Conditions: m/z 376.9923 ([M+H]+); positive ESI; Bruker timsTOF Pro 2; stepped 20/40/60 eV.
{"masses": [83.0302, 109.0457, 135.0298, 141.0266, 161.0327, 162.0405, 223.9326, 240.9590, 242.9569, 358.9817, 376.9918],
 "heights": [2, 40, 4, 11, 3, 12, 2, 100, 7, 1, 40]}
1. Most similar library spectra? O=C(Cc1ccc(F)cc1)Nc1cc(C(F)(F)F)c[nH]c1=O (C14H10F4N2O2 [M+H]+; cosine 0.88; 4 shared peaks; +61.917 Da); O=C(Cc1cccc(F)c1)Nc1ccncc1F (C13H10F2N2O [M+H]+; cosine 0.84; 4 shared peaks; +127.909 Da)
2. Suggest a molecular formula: C14H9BrF4N2O
3. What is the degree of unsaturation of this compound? 9
4. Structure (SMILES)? O=C(Cc1ccccc1F)Nc1ncc(C(F)(F)F)cc1Br
